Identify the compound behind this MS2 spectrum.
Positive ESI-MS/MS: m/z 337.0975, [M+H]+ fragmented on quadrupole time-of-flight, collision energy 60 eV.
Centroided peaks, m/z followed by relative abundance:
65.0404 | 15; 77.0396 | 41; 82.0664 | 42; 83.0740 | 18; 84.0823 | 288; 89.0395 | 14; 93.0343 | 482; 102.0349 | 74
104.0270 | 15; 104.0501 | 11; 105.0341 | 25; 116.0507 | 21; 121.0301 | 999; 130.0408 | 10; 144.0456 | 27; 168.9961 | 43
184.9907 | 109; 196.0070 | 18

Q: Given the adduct [M+H]+, what is the neutral mass? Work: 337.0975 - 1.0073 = 336.0902 Da.
Accurate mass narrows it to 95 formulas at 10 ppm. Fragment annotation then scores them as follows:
C15H12N8S -1.0 ppm, 100%
C9H11F3N8O3 -1.2 ppm, 100%
C14H13F5N2O2 +1.5 ppm, 100%
C11H14F6N2O3 -1.9 ppm, 100%
C14H16N4O4S +3.0 ppm, 100%
Coverage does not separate C14H16N4O4S from C15H12N8S; the formula is C14H16N4O4S (+3.0 ppm, RDBE 9).
Here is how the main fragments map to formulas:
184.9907 C7H5O4S+, loss of C7H12N4
168.9961 C7H5O3S+, loss of C7H12N4O
93.0343 C6H5O+, loss of C8H12N4O3S
84.0823 C5H10N+, loss of C9H7N3O4S; tetrahydropyridinium (piperidine type)
82.0664 C5H8N+, loss of C9H9N3O4S
77.0396 C6H5+, loss of C8H12N4O4S; phenyl
Substructure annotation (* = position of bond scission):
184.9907 *S(=O)(=O)c1ccccc1C(=O)O
168.9961 *C(=O)c1ccccc1S(*)(=O)=O
84.0823 *C1CCCN(*)C1
82.0664 *C1CCCN(*)C1
What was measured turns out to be O=C(O)c1ccccc1S(=O)(=O)N1CCCC(n2ccnn2)C1, i.e. C14H16N4O4S.
